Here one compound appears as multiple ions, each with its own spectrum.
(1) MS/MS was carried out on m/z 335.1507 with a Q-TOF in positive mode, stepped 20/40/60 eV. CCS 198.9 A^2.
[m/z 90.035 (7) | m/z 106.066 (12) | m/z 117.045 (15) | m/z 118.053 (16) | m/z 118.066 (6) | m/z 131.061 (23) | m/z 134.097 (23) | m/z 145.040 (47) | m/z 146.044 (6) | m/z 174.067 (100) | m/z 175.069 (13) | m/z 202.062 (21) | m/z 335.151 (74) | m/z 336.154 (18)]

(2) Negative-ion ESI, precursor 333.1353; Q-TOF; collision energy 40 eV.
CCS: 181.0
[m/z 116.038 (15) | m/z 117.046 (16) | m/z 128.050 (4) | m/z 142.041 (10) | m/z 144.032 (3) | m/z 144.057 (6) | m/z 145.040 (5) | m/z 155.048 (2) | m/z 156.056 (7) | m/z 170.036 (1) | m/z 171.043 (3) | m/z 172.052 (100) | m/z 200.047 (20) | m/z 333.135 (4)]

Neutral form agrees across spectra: 334.1434 from 335.1507 as [M+H]+; 334.1426 from 333.1353 as [M-H]-.
FORMULA	C19H18N4O2
FRAGMENTS	from the [M-H]- precursor, 200.047 C10H6N3O2-; 172.052 C9H6N3O-; 142.041 C8H4N3-; 117.046 C7H5N2-; 116.038 C7H4N2-
SMILES	O=C(NCC(=O)N1CCCc2ccccc21)c1ccc2[nH]ncc2c1
NAME	N-[2-oxo-2-(1,2,3,4-tetrahydroquinolin-1-yl)ethyl]-1H-indazole-5-carboxamide
